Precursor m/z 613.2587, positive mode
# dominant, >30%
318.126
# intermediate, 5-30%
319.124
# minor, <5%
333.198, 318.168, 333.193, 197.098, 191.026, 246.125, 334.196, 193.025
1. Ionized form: [2M+Na]+
2. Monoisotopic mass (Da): 295.1354
3. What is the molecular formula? C14H21N3O2S
4. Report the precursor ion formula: C28H42N6NaO4S2+
5. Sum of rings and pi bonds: 6
6. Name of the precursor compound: N-[2-(1,3-thiazol-2-yl)propyl]-1-oxa-7-azaspiro[3.5]nonane-7-carboxamide
7. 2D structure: O=C(NCC(C)c1nccs1)N1CCC2(CCO2)CC1
8. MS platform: Bruker timsTOF Pro 2
9. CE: stepped 20/40/60 eV
10. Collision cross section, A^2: 245.4
